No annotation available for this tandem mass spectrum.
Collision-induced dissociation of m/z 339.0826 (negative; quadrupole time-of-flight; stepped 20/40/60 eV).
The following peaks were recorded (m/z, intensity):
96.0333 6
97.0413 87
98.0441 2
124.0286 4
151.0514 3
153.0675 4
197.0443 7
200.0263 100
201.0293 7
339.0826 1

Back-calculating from [M-H]-, 339.0826 + 1.0073 yields a neutral mass of 340.0899 Da.
10 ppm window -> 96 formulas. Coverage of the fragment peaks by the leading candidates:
C14H15F2N4O2P -0.6 ppm, 100%
C13H11F3N6O2 +0.9 ppm, 100%
C15H17FN2O4S +1.7 ppm, 100%
Tie-break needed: C15H17FN2O4S = C13H11F3N6O2 on fragment coverage. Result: C15H17FN2O4S (+1.7 ppm, RDBE 8).
Fragment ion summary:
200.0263 C7H8N2O3S-, loss of C8H8FO
197.0443 C10H10FOS-, loss of C5H6N2O3
153.0675 C7H9N2O2-, loss of C8H7FO2S
151.0514 C7H7N2O2-, loss of C8H9FO2S
96.0333 C4H4N2O-, loss of C11H12FO3S
Structural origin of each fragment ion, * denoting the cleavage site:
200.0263 *S(=O)C(C)C(=O)Nc1cc(C)no1
153.0675 *C(C)C(=O)Nc1cc(C)no1
151.0514 *C(C)C(=O)Nc1cc(C)no1
96.0333 *Nc1cc(C)no1
The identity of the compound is O=C(Nc1cc(C)no1)C(C)S(=O)Cc1cc(F)ccc1OC, formula C15H17FN2O4S.
